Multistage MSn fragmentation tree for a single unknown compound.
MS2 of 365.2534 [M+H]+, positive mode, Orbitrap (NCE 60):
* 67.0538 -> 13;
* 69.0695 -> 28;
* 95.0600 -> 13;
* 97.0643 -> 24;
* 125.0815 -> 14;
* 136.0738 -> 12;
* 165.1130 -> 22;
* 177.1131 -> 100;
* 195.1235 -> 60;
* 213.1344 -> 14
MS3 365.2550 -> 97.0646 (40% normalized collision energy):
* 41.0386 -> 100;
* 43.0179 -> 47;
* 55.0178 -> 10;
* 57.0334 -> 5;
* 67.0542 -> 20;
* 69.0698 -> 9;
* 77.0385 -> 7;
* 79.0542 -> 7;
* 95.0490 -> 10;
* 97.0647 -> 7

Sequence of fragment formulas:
C19H33N4O3+ -(C13H24N4O2)-> C6H9O+
formula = C19H32N4O3
smiles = CC(C)Cn1c(C2CCCO2)nnc1N1CC(C)OC2(CCOCC2)C1
